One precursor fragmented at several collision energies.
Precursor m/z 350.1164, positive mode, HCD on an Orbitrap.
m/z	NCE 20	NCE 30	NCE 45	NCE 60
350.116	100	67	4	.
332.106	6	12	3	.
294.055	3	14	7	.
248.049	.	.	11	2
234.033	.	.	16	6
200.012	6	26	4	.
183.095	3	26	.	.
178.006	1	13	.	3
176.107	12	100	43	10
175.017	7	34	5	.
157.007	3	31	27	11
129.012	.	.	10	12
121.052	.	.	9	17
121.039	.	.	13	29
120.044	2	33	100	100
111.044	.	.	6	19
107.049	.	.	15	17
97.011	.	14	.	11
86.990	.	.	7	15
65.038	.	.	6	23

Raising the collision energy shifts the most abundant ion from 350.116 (C16H20N3O4S+) to 120.044 (C7H6NO+).
1. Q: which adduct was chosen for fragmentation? [M+H]+
2. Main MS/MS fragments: 332.106 C16H18N3O3S+, 294.055 C12H12N3O4S+, 248.049 C11H10N3O2S+, 234.033 C10H8N3O2S+, 200.012 C6H6N3O3S+, 176.107 C11H14NO+, 175.017 C5H7N2O3S+, 157.007 C5H5N2O2S+
3. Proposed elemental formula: C16H19N3O4S
4. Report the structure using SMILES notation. CCCCOc1ccc(C=NNC2=NC(=O)C(CC(=O)O)S2)cc1
